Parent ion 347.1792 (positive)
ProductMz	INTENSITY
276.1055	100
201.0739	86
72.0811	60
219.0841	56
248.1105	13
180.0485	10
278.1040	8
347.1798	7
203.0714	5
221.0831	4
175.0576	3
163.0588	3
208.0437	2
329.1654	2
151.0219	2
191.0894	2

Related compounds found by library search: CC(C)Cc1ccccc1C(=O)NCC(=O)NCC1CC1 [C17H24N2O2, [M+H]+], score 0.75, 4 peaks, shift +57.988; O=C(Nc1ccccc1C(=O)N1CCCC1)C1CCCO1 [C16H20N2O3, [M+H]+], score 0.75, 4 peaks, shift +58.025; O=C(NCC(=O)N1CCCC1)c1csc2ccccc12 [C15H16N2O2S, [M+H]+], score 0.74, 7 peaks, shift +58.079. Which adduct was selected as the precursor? [M+H]+. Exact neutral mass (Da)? 346.1715. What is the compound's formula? C19H26N2O2S. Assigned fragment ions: 276.1055 C15H18NO2S+, 248.1105 C14H18NOS+, 219.0841 C13H15OS+, 201.0739 C13H13S+, 72.0811 C4H10N+. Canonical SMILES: Cc1ccc(SC2CCCC2)c(C(=O)NCC(=O)N2CCCC2)c1. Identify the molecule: 2-(cyclopentylsulfanyl)-5-methyl-N-[2-oxo-2-(pyrrolidin-1-yl)ethyl]benzamide. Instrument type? Bruker timsTOF Pro 2. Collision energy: 20 eV. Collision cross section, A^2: 187.4.
